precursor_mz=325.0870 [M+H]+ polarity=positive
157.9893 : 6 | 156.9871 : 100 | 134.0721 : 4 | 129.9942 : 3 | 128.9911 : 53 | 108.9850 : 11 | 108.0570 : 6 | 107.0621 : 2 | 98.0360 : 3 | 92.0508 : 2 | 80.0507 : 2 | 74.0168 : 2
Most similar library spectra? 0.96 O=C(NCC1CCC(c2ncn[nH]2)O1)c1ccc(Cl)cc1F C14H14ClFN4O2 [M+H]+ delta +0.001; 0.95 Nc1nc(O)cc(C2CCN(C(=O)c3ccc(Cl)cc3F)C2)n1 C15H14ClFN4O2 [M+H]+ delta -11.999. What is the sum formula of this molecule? C14H14ClFN4O2. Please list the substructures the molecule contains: amide; benzene ring; aryl fluoride; aryl chloride. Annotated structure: O=C(NCC1CCC(c2ncn[nH]2)O1)c1c(F)cccc1Cl. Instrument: Bruker timsTOF Pro 2. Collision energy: 60 eV. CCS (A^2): 170.5.
